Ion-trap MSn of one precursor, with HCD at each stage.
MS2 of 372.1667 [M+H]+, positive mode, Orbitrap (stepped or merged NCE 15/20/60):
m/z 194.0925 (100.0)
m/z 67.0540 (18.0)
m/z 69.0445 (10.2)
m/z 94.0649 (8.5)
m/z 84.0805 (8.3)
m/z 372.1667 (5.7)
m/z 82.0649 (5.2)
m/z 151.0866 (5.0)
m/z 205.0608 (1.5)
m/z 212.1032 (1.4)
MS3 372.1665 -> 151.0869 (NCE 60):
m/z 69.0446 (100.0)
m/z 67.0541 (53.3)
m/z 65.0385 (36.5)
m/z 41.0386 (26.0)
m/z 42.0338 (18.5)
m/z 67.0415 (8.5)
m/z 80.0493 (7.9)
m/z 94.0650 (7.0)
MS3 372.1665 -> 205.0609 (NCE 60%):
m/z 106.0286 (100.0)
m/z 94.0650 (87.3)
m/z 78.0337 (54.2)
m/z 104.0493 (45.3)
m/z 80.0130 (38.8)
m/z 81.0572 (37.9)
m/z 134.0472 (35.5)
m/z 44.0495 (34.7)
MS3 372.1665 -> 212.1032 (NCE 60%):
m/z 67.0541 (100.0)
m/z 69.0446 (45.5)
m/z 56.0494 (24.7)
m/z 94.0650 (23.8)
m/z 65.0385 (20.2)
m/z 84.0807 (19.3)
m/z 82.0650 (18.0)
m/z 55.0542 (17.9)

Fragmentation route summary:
C18H22N5O4+ -(C10H11N3O3)-> C8H11N2O+
C18H22N5O4+ -(C8H13N3O)-> C10H9N2O3+
- Based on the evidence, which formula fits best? C18H21N5O4
- Translate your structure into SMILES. Cc1noc(C2CCN(C(=O)Nc3ccc4c(c3)NC(=O)C(C)O4)CC2)n1
